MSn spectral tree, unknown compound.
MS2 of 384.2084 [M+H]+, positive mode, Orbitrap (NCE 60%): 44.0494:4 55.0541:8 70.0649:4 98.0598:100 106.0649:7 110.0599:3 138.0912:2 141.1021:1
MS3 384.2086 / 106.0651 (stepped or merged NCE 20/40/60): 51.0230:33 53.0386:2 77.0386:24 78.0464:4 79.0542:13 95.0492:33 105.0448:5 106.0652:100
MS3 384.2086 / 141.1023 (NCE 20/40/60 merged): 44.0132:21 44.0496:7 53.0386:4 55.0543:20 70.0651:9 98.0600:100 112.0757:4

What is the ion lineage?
C22H27FN3O2+, minus C15H19FN2O2 gives C7H8N+
C22H27FN3O2+, minus C15H14FNO gives C7H13N2O+
- Elemental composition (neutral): C22H26FN3O2
- So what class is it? Organoheterocyclic compounds > Azaspirodecane derivatives
- Natural-product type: Alkaloids > Tryptophan alkaloids
- Canonical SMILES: O=C1NCN(c2ccccc2)C12CCN(CCCOc1ccc(F)cc1)CC2
- Compound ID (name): Spiramide
- Source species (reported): Spiraea japonica
